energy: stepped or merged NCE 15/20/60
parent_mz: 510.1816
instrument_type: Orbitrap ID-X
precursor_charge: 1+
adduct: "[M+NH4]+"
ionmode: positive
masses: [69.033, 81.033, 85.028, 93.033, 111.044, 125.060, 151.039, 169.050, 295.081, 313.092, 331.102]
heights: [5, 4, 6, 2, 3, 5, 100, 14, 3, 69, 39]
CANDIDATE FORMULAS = C20H28O14 (-0.3 ppm), C26H20N8OS (-0.6 ppm), C19H22F5N6O2P (+3.2 ppm), C25H25ClN6OS (-4.3 ppm); 213 CHNOPSFCl formulas within 5 ppm
FORMULA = C20H28O14
CLASS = Hydrolyzable tannins
GROUPS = ester; phenol; alcohol; methoxy; glycoside; benzene ring
SMILES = COc1cc(C(=O)OCC2OC(OC3(CO)OC(CO)C(O)C3O)C(O)C(O)C2O)ccc1O
NAME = 6-O-Vanilloylsucrose
